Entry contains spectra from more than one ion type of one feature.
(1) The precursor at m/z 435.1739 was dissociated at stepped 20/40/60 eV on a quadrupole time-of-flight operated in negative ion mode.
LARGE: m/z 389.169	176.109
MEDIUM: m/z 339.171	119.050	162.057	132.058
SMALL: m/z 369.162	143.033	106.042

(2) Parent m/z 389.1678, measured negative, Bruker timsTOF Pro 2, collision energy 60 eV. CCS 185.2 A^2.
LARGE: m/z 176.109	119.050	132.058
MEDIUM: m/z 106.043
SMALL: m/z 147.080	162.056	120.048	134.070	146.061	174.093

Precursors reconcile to 390.1757 from 435.1739 as [M+HCOO]-, 390.1751 from 389.1678 as [M-H]-.
formula: C21H24F2N2O3
fragments: from the [M+HCOO]- precursor, 389.169 C21H23F2N2O3-; 339.171 C20H23N2O3-; 162.057 C9H8NO2-; 132.058 C9H8O-; 119.050 C8H7O-
smiles: C(C)(NC(=O)N1CCC(c2ccc(O)cc2)CC1)c1cccc(OC(F)F)c1
name: N-{1-[3-(difluoromethoxy)phenyl]ethyl}-4-(4-hydroxyphenyl)piperidine-1-carboxamide
